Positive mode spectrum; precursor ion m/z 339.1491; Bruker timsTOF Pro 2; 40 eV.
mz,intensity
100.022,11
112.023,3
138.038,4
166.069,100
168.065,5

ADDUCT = [M+H]+
NEUTRAL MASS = 338.1413
PRECURSOR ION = C15H23N4O3S+
FRAGMENTS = 166.069 C9H12NS+, 138.038 C7H8NS+, 100.022 C4H6NS+
FORMULA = C15H22N4O3S
RDBE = 7
GROUPS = amide; thiazole
SMILES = CC(=O)NCC(=O)NCC(=O)NC1(c2nc(C)cs2)CCCC1
